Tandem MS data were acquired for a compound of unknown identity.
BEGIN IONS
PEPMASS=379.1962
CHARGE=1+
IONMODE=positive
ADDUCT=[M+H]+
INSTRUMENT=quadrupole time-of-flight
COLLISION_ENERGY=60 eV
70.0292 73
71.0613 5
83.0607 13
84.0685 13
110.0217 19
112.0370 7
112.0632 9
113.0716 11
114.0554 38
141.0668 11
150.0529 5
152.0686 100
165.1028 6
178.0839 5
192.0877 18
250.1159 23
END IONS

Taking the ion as [M+H]+, the neutral mass is 379.1962 - 1.0073 = 378.1889 Da.
Accurate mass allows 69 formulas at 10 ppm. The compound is C16H25F3N4O3 (+2.8 ppm, 5 rings plus double bonds).
Top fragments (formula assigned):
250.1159 C10H15F3N3O+, loss of C6H11NO2
192.0877 C8H11F3N2+, loss of C8H15N2O3
152.0686 C6H9F3N+, loss of C10H17N3O3
114.0554 C5H8NO2+, loss of C11H18F3N3O
110.0217 C3H3F3N+, loss of C13H23N3O3
84.0685 C4H8N2+, loss of C12H18F3N2O3
70.0292 C3H4NO+, loss of C13H22F3N3O2
Compound: 3-[4-(morpholine-4-carbonyl)piperazin-1-yl]-1-(2,2,2-trifluoroethyl)piperidin-2-one. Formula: C16H25F3N4O3. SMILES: O=C1C(N2CCN(C(=O)N3CCOCC3)CC2)CCCN1CC(F)(F)F.
Configuration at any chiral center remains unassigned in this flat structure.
